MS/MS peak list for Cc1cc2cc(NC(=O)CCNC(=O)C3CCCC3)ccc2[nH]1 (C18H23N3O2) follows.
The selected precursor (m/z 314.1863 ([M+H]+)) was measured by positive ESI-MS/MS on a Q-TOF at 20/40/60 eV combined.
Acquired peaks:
```
• 168.103; 100
• 69.070; 26
• 147.092; 25
• 97.065; 25
• 201.103; 12
• 130.066; 10
• 98.097; 9
• 132.069; 8
• 126.092; 7
• 145.076; 7
• 183.092; 7
• 218.128; 5
• 314.187; 3
• 159.092; 3
• 114.091; 3
```
CCS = 185.6
